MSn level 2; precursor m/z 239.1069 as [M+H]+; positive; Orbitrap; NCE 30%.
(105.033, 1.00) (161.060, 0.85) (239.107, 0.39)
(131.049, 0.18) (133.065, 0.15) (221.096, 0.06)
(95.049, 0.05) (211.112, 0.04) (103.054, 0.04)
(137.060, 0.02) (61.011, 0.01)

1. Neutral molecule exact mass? 238.0994
2. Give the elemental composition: C16H14O2
3. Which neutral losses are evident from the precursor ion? H2O (water) to 221.096; CO (carbon monoxide) to 211.112; C6H6 (benzene) to 161.060
4. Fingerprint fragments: 105.033 = benzoyl
5. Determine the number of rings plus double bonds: 10
6. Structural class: Linear 1,3-diarylpropanoids
7. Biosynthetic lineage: Shikimates and Phenylpropanoids / Flavonoids
8. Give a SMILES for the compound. COc1ccc(C=CC(=O)c2ccccc2)cc1
9. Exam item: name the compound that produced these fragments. 4-Methoxychalcone
